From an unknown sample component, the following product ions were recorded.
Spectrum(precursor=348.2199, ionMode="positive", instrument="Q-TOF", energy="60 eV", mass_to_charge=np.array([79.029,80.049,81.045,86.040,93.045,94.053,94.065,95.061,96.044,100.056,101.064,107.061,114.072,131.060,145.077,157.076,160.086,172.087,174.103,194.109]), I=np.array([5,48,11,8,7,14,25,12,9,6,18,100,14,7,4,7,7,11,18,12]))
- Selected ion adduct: [M+H]+
- Which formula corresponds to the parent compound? C18H26FN5O
- List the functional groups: tertiary amine, pyrrolidine, pyrimidine
- Enter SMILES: CCc1noc(C)c1CN(C)CC1CC(F)CN1Cc1ncccn1
